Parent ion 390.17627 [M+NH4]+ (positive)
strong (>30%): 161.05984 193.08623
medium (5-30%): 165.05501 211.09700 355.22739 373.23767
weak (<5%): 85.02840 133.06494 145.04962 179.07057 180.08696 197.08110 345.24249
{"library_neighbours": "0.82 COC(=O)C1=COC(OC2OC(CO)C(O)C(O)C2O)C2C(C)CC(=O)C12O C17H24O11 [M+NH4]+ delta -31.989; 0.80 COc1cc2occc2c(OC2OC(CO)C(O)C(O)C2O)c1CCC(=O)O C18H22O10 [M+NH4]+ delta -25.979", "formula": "C17H24O9", "class": "Organooxygen compounds / Carbohydrates and carbohydrate conjugates", "smiles": "COc1cc(C=CCO)cc(OC)c1OC1OC(CO)C(O)C(O)C1O", "name": "Syringin", "instrument": "Orbitrap ID-X", "collision_energy": "20% (normalized)"}
